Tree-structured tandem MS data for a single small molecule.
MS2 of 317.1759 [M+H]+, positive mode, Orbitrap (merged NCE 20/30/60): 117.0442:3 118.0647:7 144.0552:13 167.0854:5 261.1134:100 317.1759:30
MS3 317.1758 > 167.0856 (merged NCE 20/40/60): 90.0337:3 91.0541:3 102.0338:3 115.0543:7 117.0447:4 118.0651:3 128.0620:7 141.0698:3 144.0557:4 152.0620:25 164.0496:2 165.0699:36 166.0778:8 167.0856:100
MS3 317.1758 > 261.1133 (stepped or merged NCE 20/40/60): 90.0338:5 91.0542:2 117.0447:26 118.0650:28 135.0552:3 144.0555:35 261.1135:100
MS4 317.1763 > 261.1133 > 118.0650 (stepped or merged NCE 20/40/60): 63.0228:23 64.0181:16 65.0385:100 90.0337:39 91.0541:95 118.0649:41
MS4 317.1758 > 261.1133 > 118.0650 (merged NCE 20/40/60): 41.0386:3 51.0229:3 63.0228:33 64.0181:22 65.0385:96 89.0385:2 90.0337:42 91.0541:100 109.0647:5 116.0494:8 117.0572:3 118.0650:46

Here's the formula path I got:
C20H21N4+ -(C4H8)-> C16H13N4+
1. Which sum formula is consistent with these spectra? C20H20N4
2. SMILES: c1(-c2nc3nc4ccccc4nc3n2C(C)CC)ccc(C)cc1
3. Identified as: 1-sec-butyl-2-(4-methylphenyl)-1H-imidazo[4,5-b]quinoxaline
